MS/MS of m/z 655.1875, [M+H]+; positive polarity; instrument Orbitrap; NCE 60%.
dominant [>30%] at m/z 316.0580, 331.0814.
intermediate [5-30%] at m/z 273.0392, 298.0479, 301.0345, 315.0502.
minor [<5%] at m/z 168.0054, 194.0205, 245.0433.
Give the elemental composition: C29H34O17
Propose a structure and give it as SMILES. COc1cc2occ(-c3ccc(OC4OC(COC5OC(CO)C(O)C(O)C5O)C(O)C(O)C4O)c(O)c3)c(=O)c2c(OC)c1O
